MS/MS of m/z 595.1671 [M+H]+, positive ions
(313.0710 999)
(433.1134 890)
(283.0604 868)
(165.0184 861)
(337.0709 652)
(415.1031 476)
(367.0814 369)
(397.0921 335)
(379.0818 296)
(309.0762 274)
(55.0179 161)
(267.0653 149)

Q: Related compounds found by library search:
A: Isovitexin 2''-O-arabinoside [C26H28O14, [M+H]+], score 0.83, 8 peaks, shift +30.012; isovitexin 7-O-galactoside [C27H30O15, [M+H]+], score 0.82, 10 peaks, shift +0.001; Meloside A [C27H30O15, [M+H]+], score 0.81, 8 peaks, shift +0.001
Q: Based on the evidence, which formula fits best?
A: C27H30O15
Q: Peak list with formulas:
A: 433.1134 C21H21O10+; 415.1031 C21H19O9+; 337.0709 C19H13O6+; 313.0710 C17H13O6+; 283.0604 C16H11O5+
Q: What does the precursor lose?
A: C6H10O5 (an anhydrohexose) to 433.1134, C6H12O6 (a hexose) to 415.1031
Q: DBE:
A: 13
Q: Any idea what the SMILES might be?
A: O=c1cc(-c2ccc(O)cc2)oc2c(C3OC(CO)C(O)C(O)C3OC3OC(CO)C(O)C(O)C3O)c(O)cc(O)c12
Q: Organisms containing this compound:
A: Cannabis sativa, Trollius ledebouri and 1 more
Q: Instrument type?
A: Orbitrap ID-X, MSn scans merged into one pseudo-MS2
Q: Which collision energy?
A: NCE 20/30/40/60 merged
